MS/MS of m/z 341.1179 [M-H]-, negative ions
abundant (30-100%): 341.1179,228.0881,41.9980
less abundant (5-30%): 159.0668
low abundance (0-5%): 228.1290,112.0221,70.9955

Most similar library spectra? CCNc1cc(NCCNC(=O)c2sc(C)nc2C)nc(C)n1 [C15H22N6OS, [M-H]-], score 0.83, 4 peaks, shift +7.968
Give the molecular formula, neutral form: C16H18N6OS
Which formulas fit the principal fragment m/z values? 228.0881 C11H10N5O-, 159.0668 C8H7N4-, 112.0221 C5H6NS-, 41.9980 CNO-
Diagnostic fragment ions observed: 41.9980 = cyanate
Annotated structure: Cc1nc(C)c(C(=O)NCCNc2cc(-n3cccc3)ncn2)s1
Instrument: Orbitrap ID-X
CE: NCE 20%
